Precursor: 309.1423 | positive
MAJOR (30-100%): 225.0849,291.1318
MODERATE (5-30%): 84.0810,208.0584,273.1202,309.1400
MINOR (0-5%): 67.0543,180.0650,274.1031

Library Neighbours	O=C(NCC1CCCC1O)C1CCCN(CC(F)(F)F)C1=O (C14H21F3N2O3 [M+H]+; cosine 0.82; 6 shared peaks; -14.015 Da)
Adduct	[M+H]+
Formula	C13H19F3N2O3
Precursor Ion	C13H20F3N2O3+
Smiles	CC1(O)CC(NC(=O)C2CCCN(CC(F)(F)F)C2=O)C1
Instrument	Bruker timsTOF Pro 2
Collision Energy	20 eV
Ccs	165.6
